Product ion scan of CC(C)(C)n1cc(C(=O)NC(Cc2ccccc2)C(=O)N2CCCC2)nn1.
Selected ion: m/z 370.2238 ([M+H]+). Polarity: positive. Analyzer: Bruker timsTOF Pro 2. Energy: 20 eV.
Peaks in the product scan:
major, >30%:
72.081, 215.093, 271.156, 299.151
moderate, 5-30%:
370.224
minor, <5%:
202.123, 243.088, 259.145, 314.162
